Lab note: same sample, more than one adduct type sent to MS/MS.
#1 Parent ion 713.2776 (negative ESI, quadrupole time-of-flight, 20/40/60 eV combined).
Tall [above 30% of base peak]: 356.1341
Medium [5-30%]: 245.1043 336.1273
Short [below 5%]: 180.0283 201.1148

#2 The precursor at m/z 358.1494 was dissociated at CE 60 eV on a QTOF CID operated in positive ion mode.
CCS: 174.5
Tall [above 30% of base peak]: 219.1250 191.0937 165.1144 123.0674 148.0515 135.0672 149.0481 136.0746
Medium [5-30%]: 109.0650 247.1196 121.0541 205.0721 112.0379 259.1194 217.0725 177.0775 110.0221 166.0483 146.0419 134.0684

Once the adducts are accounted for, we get 357.1424 from 713.2776 as [2M-H]-; 357.1421 from 358.1494 as [M+H]+.
1. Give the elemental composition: C15H18F3N5O2
2. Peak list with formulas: from the [2M-H]- precursor, 356.1341 C15H17F3N5O2-, 336.1273 C15H16F2N5O2-, 245.1043 C12H13N4O2-
3. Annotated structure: O=C(Nc1cncnc1N1CCCC1)C1CC(=O)N(CC(F)(F)F)C1
